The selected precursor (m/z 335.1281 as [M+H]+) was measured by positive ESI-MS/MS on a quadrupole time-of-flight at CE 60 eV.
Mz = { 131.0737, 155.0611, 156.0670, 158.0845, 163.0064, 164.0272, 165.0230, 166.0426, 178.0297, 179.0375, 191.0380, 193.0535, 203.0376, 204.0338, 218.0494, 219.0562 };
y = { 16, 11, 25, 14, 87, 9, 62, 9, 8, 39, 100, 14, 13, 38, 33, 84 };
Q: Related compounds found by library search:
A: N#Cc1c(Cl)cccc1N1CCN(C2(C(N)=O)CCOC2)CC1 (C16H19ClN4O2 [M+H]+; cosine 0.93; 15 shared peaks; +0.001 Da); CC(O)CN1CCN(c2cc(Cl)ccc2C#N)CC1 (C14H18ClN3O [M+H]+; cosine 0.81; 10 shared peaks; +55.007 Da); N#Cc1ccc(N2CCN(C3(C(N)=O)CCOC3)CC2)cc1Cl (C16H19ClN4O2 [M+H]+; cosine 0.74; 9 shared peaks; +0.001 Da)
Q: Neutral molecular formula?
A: C16H19ClN4O2
Q: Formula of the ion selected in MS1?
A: C16H20ClN4O2+
Q: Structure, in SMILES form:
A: N#Cc1ccc(Cl)cc1N1CCN(C2(C(N)=O)CCOC2)CC1
Q: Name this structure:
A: 3-[4-(5-chloro-2-cyanophenyl)piperazin-1-yl]oxolane-3-carboxamide
